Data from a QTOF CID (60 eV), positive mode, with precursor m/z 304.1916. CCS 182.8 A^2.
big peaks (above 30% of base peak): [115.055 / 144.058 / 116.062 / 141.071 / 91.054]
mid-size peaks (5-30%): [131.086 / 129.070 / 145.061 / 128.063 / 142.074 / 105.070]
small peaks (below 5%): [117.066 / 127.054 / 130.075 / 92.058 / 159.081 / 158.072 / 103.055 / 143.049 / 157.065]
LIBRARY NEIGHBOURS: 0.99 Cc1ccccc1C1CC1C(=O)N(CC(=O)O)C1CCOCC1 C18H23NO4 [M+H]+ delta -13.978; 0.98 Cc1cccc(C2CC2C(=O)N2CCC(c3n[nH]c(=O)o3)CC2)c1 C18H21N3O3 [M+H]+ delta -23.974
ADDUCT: [M+H]+
NEUTRAL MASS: 303.1834
CANDIDATE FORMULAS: C18H25NO3 (+2.9 ppm), C8H23F2N7O3 (+4.2 ppm), C12H26N5O2P (+6.3 ppm), C13H23F2N5O (-9.0 ppm); 12 CHNOPSFCl formulas within 10 ppm
FORMULA: C18H25NO3
PRECURSOR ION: C18H26NO3+
FRAGMENTS: 144.058 C10H8O+, 116.062 C9H8+, 115.055 C9H7+
GROUPS: amide; alcohol; benzene ring
NAME: N-[3-(cyclopropylmethoxy)-2-hydroxypropyl]-2-(3-methylphenyl)cyclopropane-1-carboxamide
SMILES: Cc1cccc(C2CC2C(=O)NCC(O)COCC2CC2)c1
